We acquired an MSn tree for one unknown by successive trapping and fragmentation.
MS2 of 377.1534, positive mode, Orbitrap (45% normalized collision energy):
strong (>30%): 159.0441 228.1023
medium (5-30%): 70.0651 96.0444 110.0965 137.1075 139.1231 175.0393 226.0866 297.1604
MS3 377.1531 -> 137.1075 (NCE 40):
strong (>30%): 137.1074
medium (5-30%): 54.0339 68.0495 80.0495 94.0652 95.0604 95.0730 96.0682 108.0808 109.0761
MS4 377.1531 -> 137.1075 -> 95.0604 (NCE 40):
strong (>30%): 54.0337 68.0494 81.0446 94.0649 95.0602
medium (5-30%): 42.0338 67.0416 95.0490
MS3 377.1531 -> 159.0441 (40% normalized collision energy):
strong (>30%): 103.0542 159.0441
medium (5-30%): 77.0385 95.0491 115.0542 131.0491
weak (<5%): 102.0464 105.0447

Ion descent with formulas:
C19H25N2O4S+ -(C11H12O4S)-> C8H13N2+ -(C3H6)-> C5H7N2+
C19H25N2O4S+ -(C9H18N2O2S)-> C10H7O2+
Which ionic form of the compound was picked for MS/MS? [M+H]+. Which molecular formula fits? C19H24N2O4S. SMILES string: CS(=O)(=O)Cc1c(C(=O)N2CCC(N3CCCC3)C2)oc2ccccc12.
